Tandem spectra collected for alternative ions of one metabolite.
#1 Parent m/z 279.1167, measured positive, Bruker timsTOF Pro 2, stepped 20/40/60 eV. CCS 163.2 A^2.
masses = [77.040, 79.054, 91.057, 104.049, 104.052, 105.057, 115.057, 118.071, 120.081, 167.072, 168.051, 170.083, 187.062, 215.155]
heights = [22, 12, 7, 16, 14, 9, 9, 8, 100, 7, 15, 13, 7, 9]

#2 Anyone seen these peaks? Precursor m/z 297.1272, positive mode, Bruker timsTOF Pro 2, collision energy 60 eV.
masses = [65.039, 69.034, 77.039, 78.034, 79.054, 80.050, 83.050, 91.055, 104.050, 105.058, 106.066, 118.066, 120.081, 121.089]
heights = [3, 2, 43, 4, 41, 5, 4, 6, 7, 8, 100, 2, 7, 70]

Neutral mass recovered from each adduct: 296.1200 from 279.1167 as [M+H-H2O]+, 296.1199 from 297.1272 as [M+H]+.
- Provide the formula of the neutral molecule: C14H20N2O3S
- Fragment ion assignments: from the [M+H-H2O]+ precursor, 120.081 C8H10N+, 105.057 C7H7N+, 104.049 C7H6N+, 79.054 C6H7+, 77.040 C6H5+
- 2D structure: CN(C)c1cccc(S(=O)(=O)N2CC(O)(C3CC3)C2)c1
